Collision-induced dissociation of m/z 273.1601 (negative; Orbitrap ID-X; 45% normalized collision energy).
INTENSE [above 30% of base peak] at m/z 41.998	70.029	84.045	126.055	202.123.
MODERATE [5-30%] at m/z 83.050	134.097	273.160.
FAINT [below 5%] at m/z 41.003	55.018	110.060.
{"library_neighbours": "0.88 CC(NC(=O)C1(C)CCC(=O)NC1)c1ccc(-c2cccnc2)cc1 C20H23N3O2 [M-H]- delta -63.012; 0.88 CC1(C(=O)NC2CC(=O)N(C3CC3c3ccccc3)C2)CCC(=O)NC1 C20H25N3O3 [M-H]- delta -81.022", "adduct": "[M-H]-", "candidate_formulas": "C11H23ClN6 (+0.4 ppm), C11H22F4N2O (+2.0 ppm), C16H22N2O2 (-2.7 ppm), C9H19FN8O (+2.9 ppm)", "formula": "C16H22N2O2", "rdbe": "7", "smiles": "CCc1cc(NC(=O)C2(C)CCC(=O)NC2)ccc1C"}
